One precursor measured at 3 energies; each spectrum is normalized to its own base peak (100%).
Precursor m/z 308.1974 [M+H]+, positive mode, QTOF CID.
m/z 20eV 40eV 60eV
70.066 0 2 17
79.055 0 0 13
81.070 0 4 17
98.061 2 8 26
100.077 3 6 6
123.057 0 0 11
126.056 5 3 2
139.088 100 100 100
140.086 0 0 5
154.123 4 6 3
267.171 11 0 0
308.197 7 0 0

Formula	C16H25N3O3
Smiles	Cc1noc(C)c1N(C)CC(=O)N1CCOC2CCCCC21
